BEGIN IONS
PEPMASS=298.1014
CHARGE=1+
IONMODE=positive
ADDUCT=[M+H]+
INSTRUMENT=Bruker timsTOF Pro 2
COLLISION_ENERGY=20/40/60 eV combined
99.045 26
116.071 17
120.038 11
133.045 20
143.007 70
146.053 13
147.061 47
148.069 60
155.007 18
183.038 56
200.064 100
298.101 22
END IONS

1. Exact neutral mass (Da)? 297.0932
2. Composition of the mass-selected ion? C15H18ClFNO2+
3. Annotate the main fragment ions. 200.064 C10H12ClFN+, 183.038 C10H9ClF+, 155.007 C8H5ClF+, 148.069 C10H9F+, 147.061 C10H8F+, 143.007 C7H5ClF+, 133.045 C9H6F+, 99.045 C5H7O2+
4. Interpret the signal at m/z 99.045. C5H7O2+
5. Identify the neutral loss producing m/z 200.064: C5H6O2
6. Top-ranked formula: C15H17ClFNO2
7. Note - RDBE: 7
8. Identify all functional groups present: amide; benzene ring; aryl fluoride; aryl chloride
9. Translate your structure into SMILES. O=C(NCC1(c2ccc(F)cc2Cl)CC1)C1CCOC1
